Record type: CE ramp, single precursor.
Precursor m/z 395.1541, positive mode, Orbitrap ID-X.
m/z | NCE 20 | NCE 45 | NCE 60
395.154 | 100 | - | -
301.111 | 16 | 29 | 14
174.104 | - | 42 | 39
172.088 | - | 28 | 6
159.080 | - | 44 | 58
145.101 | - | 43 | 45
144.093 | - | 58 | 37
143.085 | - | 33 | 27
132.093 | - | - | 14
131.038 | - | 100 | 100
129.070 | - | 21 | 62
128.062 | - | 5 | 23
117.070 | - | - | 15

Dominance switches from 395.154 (C21H23N4O2S+) to 131.038 (C3H7N4S+) across the collision energy range.
Note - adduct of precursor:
[M+H]+
Anyone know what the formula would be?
C21H22N4O2S
Putative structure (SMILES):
Nn1c(COc2ccccc2)nnc1SCC(=O)c1ccc2c(c1)CCCC2
